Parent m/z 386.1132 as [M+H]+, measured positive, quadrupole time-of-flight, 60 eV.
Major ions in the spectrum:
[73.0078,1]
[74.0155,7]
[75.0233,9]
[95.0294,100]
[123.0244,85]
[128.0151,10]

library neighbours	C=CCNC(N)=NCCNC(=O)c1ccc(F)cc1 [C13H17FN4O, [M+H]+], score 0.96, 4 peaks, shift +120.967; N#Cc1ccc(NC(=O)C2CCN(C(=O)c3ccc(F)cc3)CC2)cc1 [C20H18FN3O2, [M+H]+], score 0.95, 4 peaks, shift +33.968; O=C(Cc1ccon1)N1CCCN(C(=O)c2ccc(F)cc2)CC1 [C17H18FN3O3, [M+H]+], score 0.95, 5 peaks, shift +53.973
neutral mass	385.1050
formula	C17H15F4N3O3
groups	amide, benzene ring, piperazine, trifluoromethyl, aryl fluoride
smiles	Cc1noc(C(F)(F)F)c1C(=O)N1CCN(C(=O)c2ccc(F)cc2)CC1
